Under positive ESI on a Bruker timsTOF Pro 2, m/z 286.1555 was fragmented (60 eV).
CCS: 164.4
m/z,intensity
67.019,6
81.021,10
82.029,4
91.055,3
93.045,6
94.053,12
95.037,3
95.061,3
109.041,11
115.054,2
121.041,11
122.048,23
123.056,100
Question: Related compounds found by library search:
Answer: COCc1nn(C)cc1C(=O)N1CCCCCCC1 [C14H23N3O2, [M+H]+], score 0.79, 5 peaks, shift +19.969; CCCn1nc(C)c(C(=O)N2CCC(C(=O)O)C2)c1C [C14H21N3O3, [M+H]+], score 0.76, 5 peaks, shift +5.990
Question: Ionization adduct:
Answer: [M+H]+
Question: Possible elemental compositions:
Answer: C7H21FN7O2P (+1.4 ppm), C16H19N3O2 (+1.7 ppm), C13H23ClF3N (+3.9 ppm), C11H20ClN7 (+4.7 ppm), C10H21F2N3O4 (-6.3 ppm); 20 CHNOPSFCl formulas within 10 ppm
Question: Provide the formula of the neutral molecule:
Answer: C16H19N3O2
Question: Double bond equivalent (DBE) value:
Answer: 9
Question: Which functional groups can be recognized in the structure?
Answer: amide, methoxy, benzene ring, pyrazole
Question: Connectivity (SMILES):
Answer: COCc1nn(C)cc1C(=O)N1CCC1c1ccccc1
